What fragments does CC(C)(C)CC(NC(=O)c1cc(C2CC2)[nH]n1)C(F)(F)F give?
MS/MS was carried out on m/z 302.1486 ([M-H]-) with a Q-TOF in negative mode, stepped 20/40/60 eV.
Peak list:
132.057: 13% <C7H6N3->
144.020: 5%
164.027: 13%
205.066: 11% <C10H8FN3O->
221.097: 5% <C11H12FN3O->
242.130: 4% <C14H16N3O->
262.137: 100% <C14H17FN3O->
282.143: 16% <C14H18F2N3O->
302.149: 19% <C14H19F3N3O->
